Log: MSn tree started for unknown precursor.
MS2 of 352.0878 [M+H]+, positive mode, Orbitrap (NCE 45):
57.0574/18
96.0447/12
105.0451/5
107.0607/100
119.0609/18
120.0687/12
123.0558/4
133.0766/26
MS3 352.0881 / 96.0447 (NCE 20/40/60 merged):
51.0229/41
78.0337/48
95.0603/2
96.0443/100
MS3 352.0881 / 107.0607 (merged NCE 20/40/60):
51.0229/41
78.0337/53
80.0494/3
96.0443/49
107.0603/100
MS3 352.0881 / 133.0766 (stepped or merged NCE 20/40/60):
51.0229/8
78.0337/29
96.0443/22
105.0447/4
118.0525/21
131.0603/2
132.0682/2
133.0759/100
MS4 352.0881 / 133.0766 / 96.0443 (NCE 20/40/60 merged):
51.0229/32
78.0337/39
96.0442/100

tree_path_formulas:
C16H19ClN3O2S+, minus C10H12ClNO2S gives C6H7N2+
C16H19ClN3O2S+, minus C8H10ClNO2S gives C8H9N2+
- Assigned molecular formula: C16H18ClN3O2S
- Best-matching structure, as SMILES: Cc1c(Cl)cccc1S(=O)(=O)N(C)C1CN(c2ccccn2)C1
